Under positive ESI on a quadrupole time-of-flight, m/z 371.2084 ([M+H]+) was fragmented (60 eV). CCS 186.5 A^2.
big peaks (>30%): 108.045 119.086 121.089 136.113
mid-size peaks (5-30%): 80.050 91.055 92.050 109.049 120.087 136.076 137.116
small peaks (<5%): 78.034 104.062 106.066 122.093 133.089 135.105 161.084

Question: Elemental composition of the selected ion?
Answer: C20H27N4O3+
Question: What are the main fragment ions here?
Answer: 136.113 C9H14N+, 136.076 C8H10NO+, 135.105 C9H13N+, 121.089 C8H11N+, 119.086 C9H11+, 108.045 C6H6NO+, 92.050 C6H6N+, 80.050 C5H6N+
Question: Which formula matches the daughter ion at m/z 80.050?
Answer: C5H6N+
Question: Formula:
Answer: C20H26N4O3
Question: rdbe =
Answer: 10
Question: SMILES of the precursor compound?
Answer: O=C(CNC(=O)NCc1cccnc1OCC)Nc1c(C)cc(C)cc1C
Question: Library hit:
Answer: 2-({[(2-ethoxypyridin-3-yl)methyl]carbamoyl}amino)-N-(2,4,6-trimethylphenyl)acetamide
